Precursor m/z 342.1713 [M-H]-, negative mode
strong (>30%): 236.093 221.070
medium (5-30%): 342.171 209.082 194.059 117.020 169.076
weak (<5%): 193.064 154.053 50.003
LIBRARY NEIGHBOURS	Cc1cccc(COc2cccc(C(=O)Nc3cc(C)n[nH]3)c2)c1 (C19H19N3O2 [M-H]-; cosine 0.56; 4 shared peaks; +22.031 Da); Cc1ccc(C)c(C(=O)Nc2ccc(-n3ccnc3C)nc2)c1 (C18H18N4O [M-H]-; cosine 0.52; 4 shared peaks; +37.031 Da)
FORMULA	C21H21N5
FRAGMENTS	236.093 C13H10N5-, 221.070 C12H7N5-, 209.082 C12H9N4-, 194.059 C11H6N4-, 117.020 C5HN4-
SMILES	CCc1ccc(Nc2ncnc3c2cnn3Cc2ccc(C)cc2)cc1
INSTRUMENT	Orbitrap ID-X, MSn scans merged into one pseudo-MS2
COLLISION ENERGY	merged NCE 20/40/45/60
